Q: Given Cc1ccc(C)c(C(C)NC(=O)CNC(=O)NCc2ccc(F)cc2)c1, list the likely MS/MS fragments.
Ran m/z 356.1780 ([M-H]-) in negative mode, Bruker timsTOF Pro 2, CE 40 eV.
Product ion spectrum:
      m/z INTENSITY       ion
   73.042        93  C2H5N2O-
   99.056         7  C4H7N2O-
  105.072         7
  205.134       100 C12H17N2O-
CCS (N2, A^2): 188.1
